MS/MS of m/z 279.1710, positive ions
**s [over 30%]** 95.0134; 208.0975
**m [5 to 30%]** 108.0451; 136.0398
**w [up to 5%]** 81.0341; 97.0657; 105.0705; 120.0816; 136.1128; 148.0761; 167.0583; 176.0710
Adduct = [M+H]+
Neutral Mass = 278.1630
Formula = C15H22N2O3
Precursor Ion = C15H23N2O3+
Smiles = COC1CC(CN2CCCC2)N(C(=O)c2ccoc2)C1
Instrument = Bruker timsTOF Pro 2
Collision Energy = 40 eV
Ccs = 164.4
